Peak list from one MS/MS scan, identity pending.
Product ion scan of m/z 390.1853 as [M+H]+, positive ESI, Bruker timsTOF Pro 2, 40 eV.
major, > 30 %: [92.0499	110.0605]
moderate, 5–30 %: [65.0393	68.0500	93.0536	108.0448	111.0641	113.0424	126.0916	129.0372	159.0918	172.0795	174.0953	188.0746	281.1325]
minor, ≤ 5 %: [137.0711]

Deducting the [M+H]+ adduct from the precursor gives 390.1853 - 1.0073 = 389.1780 Da.
Got 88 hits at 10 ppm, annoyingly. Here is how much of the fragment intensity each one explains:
C17H28FN3O4S -1.1 ppm, 98%
C20H27N3O3S +1.8 ppm, 97%
C12H23N9O6 +2.3 ppm, 90%
C15H28ClN7OS +4.0 ppm, 90%
C14H28N7O2PS +4.5 ppm, 98%
Equal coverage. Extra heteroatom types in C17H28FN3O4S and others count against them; C20H27N3O3S stands (+1.8 ppm, RDBE 9).
Fragment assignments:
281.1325 C14H21N2O2S+, loss of C6H7NO
188.0746 C8H14NO2S+, loss of C12H14N2O
172.0795 C8H14NOS+, loss of C12H14N2O2
159.0918 C10H11N2+, loss of C10H17NO3S
110.0605 C6H8NO+, loss of C14H20N2O2S
92.0499 C6H6N+, loss of C14H22N2O3S
68.0500 C4H6N+, loss of C16H22N2O3S
Confirmed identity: 4-[(3,5-dimethyl-1,2-oxazol-4-yl)methyl]-9-(phenylimino)-1-oxa-9lambda6-thia-4-azaspiro[5.5]undecan-9-one, C20H27N3O3S, Cc1noc(C)c1CN1CCOC2(CCS(=O)(=Nc3ccccc3)CC2)C1
